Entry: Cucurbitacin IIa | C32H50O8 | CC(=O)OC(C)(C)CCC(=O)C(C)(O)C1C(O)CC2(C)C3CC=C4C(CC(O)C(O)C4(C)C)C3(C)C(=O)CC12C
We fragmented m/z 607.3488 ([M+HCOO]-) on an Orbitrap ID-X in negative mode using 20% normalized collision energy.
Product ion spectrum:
mass = 59.0135 561.3415 501.3218
abundance = 100 8 4
annotation = [C2H3O2-] [C32H49O8-] [C30H45O6-]
